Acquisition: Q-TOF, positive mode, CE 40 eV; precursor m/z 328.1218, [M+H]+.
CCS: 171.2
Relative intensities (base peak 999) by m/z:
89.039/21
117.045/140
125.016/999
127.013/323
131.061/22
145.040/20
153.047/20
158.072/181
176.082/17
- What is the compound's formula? C18H18ClN3O
- Structure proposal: Cc1nc(C(=O)N(C)C(C)Cc2ccc(Cl)cc2)ccc1C#N
